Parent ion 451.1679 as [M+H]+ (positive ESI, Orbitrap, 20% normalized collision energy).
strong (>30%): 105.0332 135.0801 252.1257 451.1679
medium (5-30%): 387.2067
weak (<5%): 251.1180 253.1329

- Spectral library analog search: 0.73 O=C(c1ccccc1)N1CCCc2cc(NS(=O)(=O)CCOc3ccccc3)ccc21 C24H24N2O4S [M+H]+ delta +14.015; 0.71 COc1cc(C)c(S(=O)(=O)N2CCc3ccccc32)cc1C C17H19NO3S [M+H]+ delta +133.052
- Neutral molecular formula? C25H26N2O4S
- What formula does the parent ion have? C25H27N2O4S+
- Determine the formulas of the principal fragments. 253.1329 C16H17N2O+; 251.1180 C16H15N2O+; 135.0801 C9H11O+; 105.0332 C7H5O+
- In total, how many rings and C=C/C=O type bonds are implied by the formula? 14
- What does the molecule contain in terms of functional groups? amide, methoxy, aniline nitrogen, sulfonamide, benzene ring
- Which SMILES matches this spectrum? COc1ccc(CCS(=O)(=O)Nc2ccc3c(c2)N(C(=O)c2ccccc2)CCC3)cc1
